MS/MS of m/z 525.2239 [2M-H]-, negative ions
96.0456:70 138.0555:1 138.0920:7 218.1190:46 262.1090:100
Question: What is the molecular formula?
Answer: C14H17NO4
Question: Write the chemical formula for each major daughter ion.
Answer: 262.1090 C14H16NO4-, 218.1190 C13H16NO2-, 138.0920 C8H12NO-, 96.0456 C5H6NO-
Question: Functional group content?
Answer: carboxylic acid; amide; furan
Question: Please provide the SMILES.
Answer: O=C(CC1CC=CCC1)NCc1ccc(C(=O)O)o1
Question: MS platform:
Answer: Bruker timsTOF Pro 2
Question: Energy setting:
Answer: stepped 20/40/60 eV
Question: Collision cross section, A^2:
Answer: 226.4
